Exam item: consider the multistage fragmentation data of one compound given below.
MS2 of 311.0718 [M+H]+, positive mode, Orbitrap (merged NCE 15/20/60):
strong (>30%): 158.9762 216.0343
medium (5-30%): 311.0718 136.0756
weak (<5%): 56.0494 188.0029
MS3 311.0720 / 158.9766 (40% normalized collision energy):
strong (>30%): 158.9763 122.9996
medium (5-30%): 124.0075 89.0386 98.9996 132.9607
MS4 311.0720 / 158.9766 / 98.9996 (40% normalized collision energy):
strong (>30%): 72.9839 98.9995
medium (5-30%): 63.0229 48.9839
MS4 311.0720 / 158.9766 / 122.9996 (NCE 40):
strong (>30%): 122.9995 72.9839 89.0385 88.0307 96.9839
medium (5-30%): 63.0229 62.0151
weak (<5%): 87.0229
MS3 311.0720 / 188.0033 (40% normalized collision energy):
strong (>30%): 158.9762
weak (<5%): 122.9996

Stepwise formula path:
C15H17Cl2N2O+, minus C8H12N2O gives C7H5Cl2+, minus C2HCl gives C5H4Cl+
C15H17Cl2N2O+, minus C8H12N2O gives C7H5Cl2+, minus ClH gives C7H4Cl+
C15H17Cl2N2O+, minus C7H9NO gives C8H8Cl2N+
Formula: C15H16Cl2N2O
Smiles: Clc1cccc(CNCCCOc2ccccn2)c1Cl
